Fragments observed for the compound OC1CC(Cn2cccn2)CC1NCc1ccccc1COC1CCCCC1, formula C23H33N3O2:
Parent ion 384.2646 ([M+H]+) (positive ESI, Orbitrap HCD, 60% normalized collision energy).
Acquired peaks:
moderate, 5–30 %: 91.0541 / 120.0806 / 97.0647 / 216.1384
major, > 30 %: 105.0697 / 93.0698 / 79.0541 / 69.0446
